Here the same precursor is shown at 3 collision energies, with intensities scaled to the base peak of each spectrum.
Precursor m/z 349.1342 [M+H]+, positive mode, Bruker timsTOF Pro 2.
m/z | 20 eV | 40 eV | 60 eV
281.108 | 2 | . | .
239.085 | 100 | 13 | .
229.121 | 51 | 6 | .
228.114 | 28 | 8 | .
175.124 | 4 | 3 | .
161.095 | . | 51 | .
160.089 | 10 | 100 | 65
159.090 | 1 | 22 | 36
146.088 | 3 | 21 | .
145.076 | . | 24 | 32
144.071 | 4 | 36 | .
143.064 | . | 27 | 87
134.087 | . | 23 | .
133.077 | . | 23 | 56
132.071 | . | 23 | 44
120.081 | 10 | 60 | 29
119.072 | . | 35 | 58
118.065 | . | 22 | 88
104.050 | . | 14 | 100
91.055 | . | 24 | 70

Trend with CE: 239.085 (C11H15N2O2S+) dominant early, 104.050 (C7H6N+) dominant late.
Fragments	239.085 C11H15N2O2S+, 228.114 C13H14N3O+, 143.064 C6H11N2S+, 120.081 C8H10N+, 118.065 C8H8N+, 104.050 C7H6N+, 91.055 C7H7+
Formula	C16H20N4O3S
Smiles	n1oc(C2CC2)nc1CNc1cccc(S(=O)(=O)NC2CC2)c1C
